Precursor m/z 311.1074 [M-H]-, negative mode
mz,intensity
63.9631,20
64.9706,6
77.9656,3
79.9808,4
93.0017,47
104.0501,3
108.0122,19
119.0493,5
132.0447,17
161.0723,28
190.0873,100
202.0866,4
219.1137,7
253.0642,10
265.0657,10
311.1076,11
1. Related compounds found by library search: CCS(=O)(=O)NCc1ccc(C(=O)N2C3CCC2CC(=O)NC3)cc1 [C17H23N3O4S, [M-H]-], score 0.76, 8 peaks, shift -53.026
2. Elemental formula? C14H20N2O4S
3. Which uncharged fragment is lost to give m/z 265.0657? C2H6O
4. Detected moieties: amide, alcohol, sulfonamide, benzene ring
5. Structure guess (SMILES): CCS(=O)(=O)NCc1ccc(C(=O)N2CC(C)(O)C2)cc1
6. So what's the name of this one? N-{[4-(3-hydroxy-3-methylazetidine-1-carbonyl)phenyl]methyl}ethane-1-sulfonamide
7. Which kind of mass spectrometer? Bruker timsTOF Pro 2
8. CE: 40 eV
9. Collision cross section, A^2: 183.7
